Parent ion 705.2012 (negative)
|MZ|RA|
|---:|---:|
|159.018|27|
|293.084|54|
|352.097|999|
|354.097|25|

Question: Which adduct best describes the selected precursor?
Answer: [2M-H]-
Question: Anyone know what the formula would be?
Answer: C15H19N3O5S
Question: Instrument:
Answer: Bruker timsTOF Pro 2
Question: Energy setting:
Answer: stepped 20/40/60 eV
Question: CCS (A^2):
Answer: 238.6
